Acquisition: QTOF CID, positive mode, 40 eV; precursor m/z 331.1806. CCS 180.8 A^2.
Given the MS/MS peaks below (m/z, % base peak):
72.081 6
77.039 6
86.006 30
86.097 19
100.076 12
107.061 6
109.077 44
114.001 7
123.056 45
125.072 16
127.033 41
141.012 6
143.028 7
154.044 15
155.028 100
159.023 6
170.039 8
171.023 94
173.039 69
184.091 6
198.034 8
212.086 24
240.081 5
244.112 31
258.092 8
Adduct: [M+H]+
Neutral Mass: 330.1726
Precursor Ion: C14H27N4O3S+
Fragments: 155.028 C6H7N2OS+; 127.033 C5H7N2S+; 109.077 C6H9N2+
Formula: C14H26N4O3S
Rdbe: 4
Groups: amide; sulfonamide; pyrazole
Smiles: CCCNC(=O)Cn1nc(C)c(S(=O)(=O)N(CC)CC)c1C
Name: 2-[4-(diethylsulfamoyl)-3,5-dimethyl-1H-pyrazol-1-yl]-N-propylacetamide
